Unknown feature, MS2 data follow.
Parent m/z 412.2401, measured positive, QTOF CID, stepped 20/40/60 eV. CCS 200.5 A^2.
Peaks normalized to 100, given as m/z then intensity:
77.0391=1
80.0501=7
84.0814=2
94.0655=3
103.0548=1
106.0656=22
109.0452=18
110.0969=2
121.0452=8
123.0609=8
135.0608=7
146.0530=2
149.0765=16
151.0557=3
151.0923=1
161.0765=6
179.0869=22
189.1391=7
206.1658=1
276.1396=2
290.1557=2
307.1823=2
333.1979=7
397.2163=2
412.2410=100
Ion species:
[M+H]+
What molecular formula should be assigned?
C24H30FN3O2
Does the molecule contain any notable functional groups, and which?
amide, tertiary amine, benzene ring, pyridine, piperidine, aryl fluoride
Any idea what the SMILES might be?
C1(C(=O)NC2CCN(C(C)c3ccncc3)CC2)(c2ccc(F)cc2)CCOCC1
